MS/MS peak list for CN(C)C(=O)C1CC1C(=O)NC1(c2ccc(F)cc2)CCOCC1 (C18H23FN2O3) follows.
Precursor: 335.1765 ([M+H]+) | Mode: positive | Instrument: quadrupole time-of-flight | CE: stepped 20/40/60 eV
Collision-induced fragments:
+++ above 30% of base peak:
140.071
++ 5-30%:
179.088 [C11H12FO+] 157.098 [C7H13N2O2+] 149.077 [C10H10F+] 135.061 [C9H8F+] 121.045 [C8H6F+] 109.045 [C7H6F+] 72.045 [C3H6NO+]
+ below 5%:
161.077 [C11H10F+] 146.053 [C10H7F+] 123.061 [C8H8F+] 112.076 [C6H10NO+] 112.040 [C5H6NO2+]
